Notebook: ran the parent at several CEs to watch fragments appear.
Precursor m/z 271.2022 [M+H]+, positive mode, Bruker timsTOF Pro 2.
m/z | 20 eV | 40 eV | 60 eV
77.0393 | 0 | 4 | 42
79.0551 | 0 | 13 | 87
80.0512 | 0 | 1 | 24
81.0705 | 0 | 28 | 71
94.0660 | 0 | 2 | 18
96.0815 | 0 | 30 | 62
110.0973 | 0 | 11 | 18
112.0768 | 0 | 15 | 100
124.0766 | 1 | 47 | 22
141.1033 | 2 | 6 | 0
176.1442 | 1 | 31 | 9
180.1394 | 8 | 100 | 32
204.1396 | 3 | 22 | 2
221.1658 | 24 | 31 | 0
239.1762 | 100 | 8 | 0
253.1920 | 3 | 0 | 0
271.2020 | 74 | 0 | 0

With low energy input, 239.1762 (C13H23N2O2+) is the prominent product ion; with high energy input, 112.0768 (C6H10NO+) is.
Fragments	239.1762 C13H23N2O2+, 221.1658 C13H21N2O+, 204.1396 C13H18NO+, 180.1394 C11H18NO+, 176.1442 C12H18N+, 124.0766 C7H10NO+, 112.0768 C6H10NO+, 110.0973 C7H12N+
Formula	C14H26N2O3
Smiles	COC1(CN2CCCC(O)(CC(N)=O)C2)CCCC1
Name	2-{3-hydroxy-1-[(1-methoxycyclopentyl)methyl]piperidin-3-yl}acetamide
